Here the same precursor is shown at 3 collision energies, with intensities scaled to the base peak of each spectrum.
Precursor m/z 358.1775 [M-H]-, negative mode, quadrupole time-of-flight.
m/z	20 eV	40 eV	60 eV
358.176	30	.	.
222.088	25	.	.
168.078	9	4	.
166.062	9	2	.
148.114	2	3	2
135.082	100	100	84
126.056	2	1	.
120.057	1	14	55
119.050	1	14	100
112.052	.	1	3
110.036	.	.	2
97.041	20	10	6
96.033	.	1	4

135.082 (C9H11O-) rules the low-energy spectrum, and 119.050 (C8H7O-) rules the high-energy one.
1. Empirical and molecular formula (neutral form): C19H25N3O4
2. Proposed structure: Cc1cc(NC(=O)CN(C)C(=O)C(C)Oc2cccc(C(C)C)c2)no1
